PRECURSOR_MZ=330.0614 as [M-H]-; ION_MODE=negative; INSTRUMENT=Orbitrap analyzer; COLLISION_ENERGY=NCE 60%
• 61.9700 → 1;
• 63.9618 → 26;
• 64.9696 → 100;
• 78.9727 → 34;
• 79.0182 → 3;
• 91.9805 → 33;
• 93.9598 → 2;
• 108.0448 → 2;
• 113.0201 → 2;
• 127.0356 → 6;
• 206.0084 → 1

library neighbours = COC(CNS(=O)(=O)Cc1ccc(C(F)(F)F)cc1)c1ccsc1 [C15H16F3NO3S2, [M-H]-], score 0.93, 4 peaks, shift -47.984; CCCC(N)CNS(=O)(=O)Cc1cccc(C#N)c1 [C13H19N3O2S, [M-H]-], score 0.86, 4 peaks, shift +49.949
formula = C14H15F2NO4S
fragments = 78.9727 HNO2S-; 64.9696 HO2S-; 63.9618 O2S-
smiles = COC(CNS(=O)(=O)Cc1cc(F)cc(F)c1)c1ccco1
